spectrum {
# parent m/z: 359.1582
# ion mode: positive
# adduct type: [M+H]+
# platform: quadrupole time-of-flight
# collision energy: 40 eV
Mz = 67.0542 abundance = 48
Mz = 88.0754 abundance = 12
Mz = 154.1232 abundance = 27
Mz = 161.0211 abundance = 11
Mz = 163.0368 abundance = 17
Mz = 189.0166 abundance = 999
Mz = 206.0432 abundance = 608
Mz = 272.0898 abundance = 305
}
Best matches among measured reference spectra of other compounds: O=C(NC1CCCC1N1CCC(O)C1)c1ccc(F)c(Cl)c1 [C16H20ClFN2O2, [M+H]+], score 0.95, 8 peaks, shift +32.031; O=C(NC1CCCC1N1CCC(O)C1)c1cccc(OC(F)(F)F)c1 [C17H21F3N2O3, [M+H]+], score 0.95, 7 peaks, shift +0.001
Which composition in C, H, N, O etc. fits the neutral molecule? C17H21F3N2O3
Give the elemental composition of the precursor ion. C17H22F3N2O3+
Write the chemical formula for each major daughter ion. 272.0898 C13H13F3NO2+; 206.0432 C8H7F3NO2+; 189.0166 C8H4F3O2+; 67.0542 C5H7+
Loss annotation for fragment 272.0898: C4H9NO
Calculate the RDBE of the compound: 7
Putative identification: N-[(1R,2S)-2-(3-hydroxypyrrolidin-1-yl)cyclopentyl]-4-(trifluoromethoxy)benzamide
Predicted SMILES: O=C(NC1CCCC1N1CCC(O)C1)c1ccc(OC(F)(F)F)cc1
